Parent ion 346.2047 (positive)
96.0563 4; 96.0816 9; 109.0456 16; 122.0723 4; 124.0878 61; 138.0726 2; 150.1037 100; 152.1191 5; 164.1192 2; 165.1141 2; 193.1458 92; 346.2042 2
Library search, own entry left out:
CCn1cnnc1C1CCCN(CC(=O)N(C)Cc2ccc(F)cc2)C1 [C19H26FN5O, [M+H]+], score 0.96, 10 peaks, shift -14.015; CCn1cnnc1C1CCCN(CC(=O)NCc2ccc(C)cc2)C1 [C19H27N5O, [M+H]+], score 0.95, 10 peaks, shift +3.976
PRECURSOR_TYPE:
[M+H]+
Q: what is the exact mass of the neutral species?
345.1965
Give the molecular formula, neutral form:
C18H24FN5O
Which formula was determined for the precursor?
C18H25FN5O+
For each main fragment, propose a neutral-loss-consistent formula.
109.0456 C7H6F+; 96.0816 C6H10N+
Structurally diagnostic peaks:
109.0456 = fluorobenzyl
Detected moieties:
amide; tertiary amine; benzene ring; piperidine; aryl fluoride
What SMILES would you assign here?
n1(CC)cnnc1C1CCCN(CC(=O)NCc2ccc(F)cc2)C1
Instrument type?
Bruker timsTOF Pro 2
Energy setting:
40 eV
